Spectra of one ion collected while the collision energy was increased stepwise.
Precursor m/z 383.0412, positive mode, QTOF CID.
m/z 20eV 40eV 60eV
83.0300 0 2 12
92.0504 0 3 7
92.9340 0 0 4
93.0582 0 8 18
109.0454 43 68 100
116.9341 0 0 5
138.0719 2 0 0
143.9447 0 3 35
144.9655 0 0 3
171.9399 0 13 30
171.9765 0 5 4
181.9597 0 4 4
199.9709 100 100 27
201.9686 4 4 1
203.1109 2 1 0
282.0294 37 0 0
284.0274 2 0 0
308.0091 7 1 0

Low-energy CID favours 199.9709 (C7H7BrNO+), whereas high-energy CID favours 109.0454 (C7H6F+).
Question: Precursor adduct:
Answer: [M+H]+
Question: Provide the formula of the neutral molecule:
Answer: C16H16BrFN2O3
Question: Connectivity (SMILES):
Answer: CCn1cc(Br)cc1C(=O)N(CC(=O)O)Cc1ccc(F)cc1
